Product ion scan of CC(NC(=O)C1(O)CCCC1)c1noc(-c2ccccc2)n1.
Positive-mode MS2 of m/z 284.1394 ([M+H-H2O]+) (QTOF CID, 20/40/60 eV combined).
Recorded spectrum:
284.141 12
190.098 52
177.140 3
173.072 17
138.091 8
123.057 4
109.077 5
105.034 24
95.049 100
77.038 9
67.055 32
65.039 4
